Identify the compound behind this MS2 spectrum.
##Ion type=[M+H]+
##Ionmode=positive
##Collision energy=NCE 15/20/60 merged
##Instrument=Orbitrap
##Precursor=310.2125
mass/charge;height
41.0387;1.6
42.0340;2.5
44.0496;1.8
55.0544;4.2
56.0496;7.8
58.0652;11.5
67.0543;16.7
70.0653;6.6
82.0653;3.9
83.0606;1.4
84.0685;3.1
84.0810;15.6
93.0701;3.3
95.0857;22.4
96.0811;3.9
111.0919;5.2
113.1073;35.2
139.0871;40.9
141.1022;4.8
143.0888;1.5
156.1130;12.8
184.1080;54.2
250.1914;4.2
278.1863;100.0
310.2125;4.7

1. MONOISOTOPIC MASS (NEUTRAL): 309.2052
2. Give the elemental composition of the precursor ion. C16H28N3O3+
3. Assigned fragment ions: 278.1863 C15H24N3O2+, 184.1080 C8H14N3O2+, 139.0871 C7H11N2O+
4. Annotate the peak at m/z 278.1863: C15H24N3O2+
5. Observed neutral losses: CH4O (methanol) to 278.1863
6. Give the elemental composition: C16H27N3O3
7. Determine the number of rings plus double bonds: 5
8. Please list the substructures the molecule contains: lactam; methoxy; urea; piperazine
9. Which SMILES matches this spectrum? COC1(CNC(=O)N2CCN(C3CC3)C(=O)C2)CCCCC1
